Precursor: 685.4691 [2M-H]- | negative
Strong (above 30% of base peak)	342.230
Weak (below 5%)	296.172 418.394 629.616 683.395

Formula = C19H29N5O
Smiles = n1c(C)c(C(=O)Nc2cc(CC3CCCCC3)n[nH]2)cn1C(C)(C)C
Instrument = Bruker timsTOF Pro 2
Collision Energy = 40 eV
Ccs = 276.3
